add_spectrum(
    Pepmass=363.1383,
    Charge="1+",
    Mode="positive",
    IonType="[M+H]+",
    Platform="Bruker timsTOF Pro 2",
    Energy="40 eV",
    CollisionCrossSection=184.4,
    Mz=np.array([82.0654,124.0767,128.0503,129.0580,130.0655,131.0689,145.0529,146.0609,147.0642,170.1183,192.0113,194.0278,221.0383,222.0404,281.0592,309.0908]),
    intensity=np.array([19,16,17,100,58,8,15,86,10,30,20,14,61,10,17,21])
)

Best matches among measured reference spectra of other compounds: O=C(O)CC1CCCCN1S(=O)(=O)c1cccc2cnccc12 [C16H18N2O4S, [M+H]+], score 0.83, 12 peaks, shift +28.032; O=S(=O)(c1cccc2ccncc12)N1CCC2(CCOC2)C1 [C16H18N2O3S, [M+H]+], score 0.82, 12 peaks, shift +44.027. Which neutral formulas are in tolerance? C18H22N2O4S (+2.7 ppm), C13H23ClN6O2S (+5.1 ppm), C14H24ClN4O3P (+9.9 ppm); 104 CHNOPSFCl formulas within 10 ppm. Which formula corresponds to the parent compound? C18H22N2O4S. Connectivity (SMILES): CCOC(=O)CCN(CC1CC1)S(=O)(=O)c1cccc2cnccc12.
